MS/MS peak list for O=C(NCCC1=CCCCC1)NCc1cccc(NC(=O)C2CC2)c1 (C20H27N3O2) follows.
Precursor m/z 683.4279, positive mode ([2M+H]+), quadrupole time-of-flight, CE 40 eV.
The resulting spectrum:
109.101 = 3 (C8H13+)
126.128 = 8 (C8H16N+)
174.092 = 42 (C11H12NO+)
191.118 = 61 (C11H15N2O+)
217.098 = 100 (C12H13N2O2+)
234.124 = 60 (C12H16N3O2+)
246.125 = 13 (C13H16N3O2+)
342.218 = 72 (C20H28N3O2+)
